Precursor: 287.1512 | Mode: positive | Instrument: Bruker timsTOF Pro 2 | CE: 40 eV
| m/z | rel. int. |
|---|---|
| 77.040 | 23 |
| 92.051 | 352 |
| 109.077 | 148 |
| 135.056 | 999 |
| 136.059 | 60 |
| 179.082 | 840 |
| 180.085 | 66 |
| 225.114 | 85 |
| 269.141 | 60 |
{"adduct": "[M+H]+", "formula": "C15H18N4O2", "smiles": "CC1Cc2c(C(=O)NCc3ccccn3)n[nH]c2C(C)O1", "name": "rac-(5R,7S)-5,7-dimethyl-N-[(pyridin-2-yl)methyl]-1H,4H,5H,7H-pyrano[3,4-c]pyrazole-3-carboxamide"}
